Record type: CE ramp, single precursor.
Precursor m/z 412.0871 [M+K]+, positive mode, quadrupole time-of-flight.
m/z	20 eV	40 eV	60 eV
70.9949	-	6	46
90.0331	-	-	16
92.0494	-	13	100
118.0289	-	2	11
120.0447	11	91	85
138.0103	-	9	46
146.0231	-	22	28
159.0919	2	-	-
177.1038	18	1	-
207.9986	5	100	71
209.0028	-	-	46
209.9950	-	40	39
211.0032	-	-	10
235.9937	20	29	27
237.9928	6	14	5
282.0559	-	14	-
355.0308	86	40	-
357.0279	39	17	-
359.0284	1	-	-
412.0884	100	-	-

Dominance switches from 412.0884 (C22H16FKN3O2+) to 92.0494 (C6H6N+) across the collision energy range.
Annotate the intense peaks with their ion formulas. 237.9928 C14H3KN2+, 120.0447 C7H6NO+, 118.0289 C7H4NO+, 92.0494 C6H6N+, 90.0331 C6H4N+. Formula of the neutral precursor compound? C22H16FN3O2. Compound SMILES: Cc1ccc(-c2nc3ccccc3nc2O)c(NC(=O)c2ccccc2F)c1.
